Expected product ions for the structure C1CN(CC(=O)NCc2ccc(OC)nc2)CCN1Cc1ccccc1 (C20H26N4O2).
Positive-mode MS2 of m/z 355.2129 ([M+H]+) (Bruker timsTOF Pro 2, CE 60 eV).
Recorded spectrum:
65.039  4, 70.065  5, 91.054  100, 94.065  11
97.076  11, 99.092  5, 105.070  3, 122.061  27
Ion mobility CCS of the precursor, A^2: 187.4
